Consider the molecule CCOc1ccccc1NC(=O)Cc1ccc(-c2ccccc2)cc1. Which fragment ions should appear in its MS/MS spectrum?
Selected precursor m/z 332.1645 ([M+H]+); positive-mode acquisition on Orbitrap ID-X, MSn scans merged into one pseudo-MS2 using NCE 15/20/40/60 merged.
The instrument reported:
strong [> 30 %]: 109.0521,110.0599,138.0911,167.0855
medium [5–30 %]: 65.0385,80.0494,92.0493,332.1634
weak [≤ 5 %]: 53.0385,63.0229,81.0572,93.0334,108.0443,121.0646,152.0619,165.0699
